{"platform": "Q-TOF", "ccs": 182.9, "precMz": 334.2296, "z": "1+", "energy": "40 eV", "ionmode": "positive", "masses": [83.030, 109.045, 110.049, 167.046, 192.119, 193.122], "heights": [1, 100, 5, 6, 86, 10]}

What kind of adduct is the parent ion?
[M+H]+
Give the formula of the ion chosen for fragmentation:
C19H29FN3O+
What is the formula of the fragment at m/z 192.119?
C12H15FN+
If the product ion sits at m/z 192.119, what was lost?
C7H14N2O
Can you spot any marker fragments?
109.045 = fluorobenzyl
Q: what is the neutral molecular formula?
C19H28FN3O
Rings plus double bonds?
7
Predicted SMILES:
c1(CN2CCCCC2C(=O)N2CCC(CNC)C2)ccc(F)cc1
